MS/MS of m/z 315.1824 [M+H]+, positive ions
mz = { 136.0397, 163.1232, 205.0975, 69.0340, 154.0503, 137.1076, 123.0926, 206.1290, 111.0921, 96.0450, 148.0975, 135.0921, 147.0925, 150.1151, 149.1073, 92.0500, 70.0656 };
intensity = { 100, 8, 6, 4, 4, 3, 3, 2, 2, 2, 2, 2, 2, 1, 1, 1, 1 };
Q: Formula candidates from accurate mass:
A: C17H22N4O2 (+2.7 ppm), C11H24F2N4O4 (-4.6 ppm), C9H26N6O4S (+4.8 ppm), C12H20F2N8 (-8.8 ppm); 27 CHNOPSFCl formulas within 10 ppm
Q: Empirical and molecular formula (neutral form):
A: C17H22N4O2
Q: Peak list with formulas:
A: 205.0975 C11H13N2O2+, 163.1232 C10H15N2+, 136.0397 C7H6NO2+
Q: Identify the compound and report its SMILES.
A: Cc1nn(C)c(C)c1C1CCCN1C(=O)c1cc(C2CC2)on1
Q: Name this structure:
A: 5-cyclopropyl-3-[2-(1,3,5-trimethyl-1H-pyrazol-4-yl)pyrrolidine-1-carbonyl]-1,2-oxazole
Q: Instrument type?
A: Bruker timsTOF Pro 2
Q: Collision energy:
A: 40 eV
Q: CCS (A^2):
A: 180.9
